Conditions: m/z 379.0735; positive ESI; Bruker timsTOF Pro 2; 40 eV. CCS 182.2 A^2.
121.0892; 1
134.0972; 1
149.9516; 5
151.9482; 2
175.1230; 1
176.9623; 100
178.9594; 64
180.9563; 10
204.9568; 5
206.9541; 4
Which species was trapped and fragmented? [M+H]+
Exact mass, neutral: 378.0650
Molecular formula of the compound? C17H16Cl2N4O2
Formula, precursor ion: C17H17Cl2N4O2+
Fragment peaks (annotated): 204.9568 C6H3Cl2N2O2+, 176.9623 C5H3Cl2N2O+
Annotated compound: N-(2-cyanoethyl)-2-(4,5-dichloro-6-oxo-1,6-dihydropyridazin-1-yl)-N-(3,4-dimethylphenyl)acetamide
Annotated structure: Cc1ccc(N(CCC#N)C(=O)Cn2ncc(Cl)c(Cl)c2=O)cc1C
